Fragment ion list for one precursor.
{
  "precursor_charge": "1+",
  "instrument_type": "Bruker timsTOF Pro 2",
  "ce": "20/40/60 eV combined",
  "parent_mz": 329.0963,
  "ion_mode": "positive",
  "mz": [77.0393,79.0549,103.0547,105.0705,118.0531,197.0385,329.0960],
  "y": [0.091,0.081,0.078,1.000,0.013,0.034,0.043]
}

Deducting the [M+H]+ adduct from the precursor gives 329.0963 - 1.0073 = 328.0890 Da.
Formula: C17H16N2O3S, +2.6 ppm, RDBE 11 (one of 79 candidates at 10 ppm).
Fragment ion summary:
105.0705 C8H9+, loss of C9H8N2O3S
103.0547 C8H7+, loss of C9H10N2O3S
79.0549 C6H7+, loss of C11H10N2O3S
77.0393 C6H5+, loss of C11H12N2O3S; phenyl
Substructures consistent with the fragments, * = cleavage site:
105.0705 *C(C)c1ccccc1
103.0547 *C(C)c1ccccc1
79.0549 *c1ccccc1
77.0393 *c1ccccc1
The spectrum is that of 3-(4-methanesulfonylphenyl)-5-(1-phenylethyl)-1,2,4-oxadiazole, C17H16N2O3S, SMILES CC(c1ccccc1)c1nc(-c2ccc(S(C)(=O)=O)cc2)no1.
